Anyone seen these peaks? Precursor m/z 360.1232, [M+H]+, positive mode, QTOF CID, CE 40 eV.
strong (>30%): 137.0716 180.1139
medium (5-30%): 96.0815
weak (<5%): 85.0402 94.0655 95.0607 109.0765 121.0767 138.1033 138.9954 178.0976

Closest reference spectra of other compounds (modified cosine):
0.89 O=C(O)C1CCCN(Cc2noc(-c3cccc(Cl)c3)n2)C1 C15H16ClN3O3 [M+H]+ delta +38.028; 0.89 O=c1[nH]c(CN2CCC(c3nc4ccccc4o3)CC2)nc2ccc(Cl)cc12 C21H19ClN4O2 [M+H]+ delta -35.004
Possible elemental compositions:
C17H18ClN5O2 (+2.8 ppm), C13H24Cl2FN3O3 (-5.4 ppm), C15H22NO7P (+7.1 ppm); 89 CHNOPSFCl formulas within 10 ppm
Molecular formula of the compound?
C17H18ClN5O2
Molecular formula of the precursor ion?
C17H19ClN5O2+
Canonical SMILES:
Cc1nc(C2CCN(Cc3noc(-c4cccc(Cl)c4)n3)CC2)no1
Name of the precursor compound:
1-{[5-(3-chlorophenyl)-1,2,4-oxadiazol-3-yl]methyl}-4-(5-methyl-1,2,4-oxadiazol-3-yl)piperidine
